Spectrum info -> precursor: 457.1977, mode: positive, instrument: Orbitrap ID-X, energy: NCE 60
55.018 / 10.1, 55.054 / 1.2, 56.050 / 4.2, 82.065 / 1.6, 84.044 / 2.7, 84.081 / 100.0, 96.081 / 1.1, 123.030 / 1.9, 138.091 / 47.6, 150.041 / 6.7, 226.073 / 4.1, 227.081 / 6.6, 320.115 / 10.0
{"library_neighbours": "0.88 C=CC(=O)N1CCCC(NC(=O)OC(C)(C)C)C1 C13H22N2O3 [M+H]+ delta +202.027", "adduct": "[M+H]+", "neutral_mass": "456.1910", "formula": "C25H24N6O3", "precursor_ion": "C25H25N6O3+", "fragments": "138.091 C8H12NO+, 84.081 C5H10N+, 55.018 C3H3O+", "diagnostic_ions": "84.081 = tetrahydropyridinium (piperidine type)", "smiles": "C=CC(=O)N1CCCC(n2c(=O)n(-c3ccc(Oc4ccccc4)cc3)c3c(N)ncnc32)C1"}
